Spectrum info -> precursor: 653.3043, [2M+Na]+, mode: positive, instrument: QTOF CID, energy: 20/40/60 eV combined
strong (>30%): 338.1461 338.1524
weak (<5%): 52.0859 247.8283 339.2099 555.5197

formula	C17H21N3O3
rdbe	9
